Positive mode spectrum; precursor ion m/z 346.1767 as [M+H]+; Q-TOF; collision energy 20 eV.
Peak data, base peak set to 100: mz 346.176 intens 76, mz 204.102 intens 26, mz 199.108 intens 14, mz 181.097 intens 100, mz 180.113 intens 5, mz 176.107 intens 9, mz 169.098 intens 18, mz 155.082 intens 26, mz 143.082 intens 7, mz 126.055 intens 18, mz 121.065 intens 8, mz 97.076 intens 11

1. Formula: C18H23N3O4
2. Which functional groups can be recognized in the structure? amide, lactam, benzene ring
3. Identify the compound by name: N-methyl-1-{1-[2-(4-methylphenoxy)acetyl]azetidin-3-yl}-5-oxopyrrolidine-3-carboxamide
4. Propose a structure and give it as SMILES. CNC(=O)C1CC(=O)N(C2CN(C(=O)COc3ccc(C)cc3)C2)C1
